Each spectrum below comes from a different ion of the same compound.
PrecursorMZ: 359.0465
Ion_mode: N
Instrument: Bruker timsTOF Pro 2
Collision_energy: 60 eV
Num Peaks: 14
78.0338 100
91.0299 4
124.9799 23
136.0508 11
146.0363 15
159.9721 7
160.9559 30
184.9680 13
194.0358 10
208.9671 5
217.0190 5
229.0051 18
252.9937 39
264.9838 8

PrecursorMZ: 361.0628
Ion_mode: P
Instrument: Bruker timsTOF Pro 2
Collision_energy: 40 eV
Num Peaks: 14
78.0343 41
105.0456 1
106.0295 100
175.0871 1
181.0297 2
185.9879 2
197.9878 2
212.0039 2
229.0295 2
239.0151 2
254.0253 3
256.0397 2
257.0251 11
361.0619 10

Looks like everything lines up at 360.0538 from 359.0465 as [M-H]-; 360.0555 from 361.0628 as [M+H]+ neutral.
What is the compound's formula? C17H14Cl2N4O. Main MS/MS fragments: from the [M-H]- precursor, 264.9838 C11H5Cl2N3O-; 252.9937 C11H7Cl2N2O-; 136.0508 C6H6N3O-; 91.0299 C5H3N2-; 78.0338 C5H4N-. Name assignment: N-[1-(3,4-dichlorophenyl)-3,4-dimethyl-1H-pyrazol-5-yl]pyridine-3-carboxamide. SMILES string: Cc1nn(-c2ccc(Cl)c(Cl)c2)c(NC(=O)c2cccnc2)c1C.
